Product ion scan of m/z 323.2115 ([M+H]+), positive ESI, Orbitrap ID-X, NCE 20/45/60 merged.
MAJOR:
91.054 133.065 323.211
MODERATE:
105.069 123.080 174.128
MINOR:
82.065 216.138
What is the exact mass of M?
322.2045
What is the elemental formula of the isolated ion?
C21H27N2O+
Note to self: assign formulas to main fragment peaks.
216.138 C14H18NO+; 174.128 C12H16N+; 133.065 C9H9O+; 105.069 C8H9+; 91.054 C7H7+; 82.065 C5H8N+
Which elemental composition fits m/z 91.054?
C7H7+
Going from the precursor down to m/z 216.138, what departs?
C7H9N
Telltale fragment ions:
91.054 = benzyl/tropylium
Provide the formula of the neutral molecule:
C21H26N2O
Ring/double-bond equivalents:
10
Anyone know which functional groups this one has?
amide, tertiary amine, benzene ring, piperidine
Structure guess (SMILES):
Cc1cc(C)cc(C(=O)NC2CCN(Cc3ccccc3)CC2)c1
